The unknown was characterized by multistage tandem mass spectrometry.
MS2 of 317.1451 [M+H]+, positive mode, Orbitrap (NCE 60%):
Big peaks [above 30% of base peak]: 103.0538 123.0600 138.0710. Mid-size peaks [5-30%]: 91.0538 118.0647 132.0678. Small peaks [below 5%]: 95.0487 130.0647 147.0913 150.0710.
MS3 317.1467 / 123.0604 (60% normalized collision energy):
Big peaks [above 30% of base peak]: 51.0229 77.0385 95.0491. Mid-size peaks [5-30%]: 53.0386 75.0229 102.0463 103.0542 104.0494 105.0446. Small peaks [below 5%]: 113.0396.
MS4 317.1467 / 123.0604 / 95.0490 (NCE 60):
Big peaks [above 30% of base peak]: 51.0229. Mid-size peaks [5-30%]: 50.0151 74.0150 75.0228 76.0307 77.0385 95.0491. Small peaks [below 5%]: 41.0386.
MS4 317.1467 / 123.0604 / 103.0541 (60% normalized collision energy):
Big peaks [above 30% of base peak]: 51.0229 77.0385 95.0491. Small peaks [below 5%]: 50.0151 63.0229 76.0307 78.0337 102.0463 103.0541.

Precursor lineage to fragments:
C18H19F2N2O+, minus C10H11FN2O gives C8H8F+, minus FH gives C8H7+
formula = C18H18F2N2O
smiles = CC(C(=O)Nc1ccc2c(c1F)CCNC2)c1ccccc1F
